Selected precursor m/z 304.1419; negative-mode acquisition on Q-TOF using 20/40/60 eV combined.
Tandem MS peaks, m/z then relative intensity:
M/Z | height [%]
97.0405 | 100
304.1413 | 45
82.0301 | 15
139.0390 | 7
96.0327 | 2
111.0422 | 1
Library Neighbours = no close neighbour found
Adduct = [M-H]-
Neutral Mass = 305.1488
Formula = C14H19N5O3
Fragments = 97.0405 C4H5N2O-, 82.0301 C4H4NO-
Groups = urea; pyrazole
Smiles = Cc1conc1NC(=O)NC1CCOC1c1cnn(C)c1C
